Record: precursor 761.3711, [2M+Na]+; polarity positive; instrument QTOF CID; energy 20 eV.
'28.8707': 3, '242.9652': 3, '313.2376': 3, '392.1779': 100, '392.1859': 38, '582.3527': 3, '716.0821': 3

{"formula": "C18H23N7O2"}
